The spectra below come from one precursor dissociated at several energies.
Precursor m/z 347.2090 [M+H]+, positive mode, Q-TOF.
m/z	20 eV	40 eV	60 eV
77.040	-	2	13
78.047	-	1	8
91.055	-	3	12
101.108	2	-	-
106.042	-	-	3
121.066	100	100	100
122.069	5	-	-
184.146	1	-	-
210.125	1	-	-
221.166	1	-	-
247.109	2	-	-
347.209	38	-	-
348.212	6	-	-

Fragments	121.066 C8H9O+; 91.055 C7H7+; 77.040 C6H5+
Formula	C18H26N4O3
Smiles	COc1ccc(CN2CCCN(C(=O)C3(NC(N)=O)CC3)CC2)cc1
